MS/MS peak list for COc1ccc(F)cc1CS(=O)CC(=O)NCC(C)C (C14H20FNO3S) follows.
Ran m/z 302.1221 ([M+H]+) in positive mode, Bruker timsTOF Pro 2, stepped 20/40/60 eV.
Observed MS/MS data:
| m/z | I [%] | Ion |
| --- | --- | --- |
| 83.0297 | 14 | C5H4F+ |
| 109.0454 | 79 | C7H6F+ |
| 111.0609 | 6 | C7H8F+ |
| 139.0563 | 100 | C8H8FO+ |
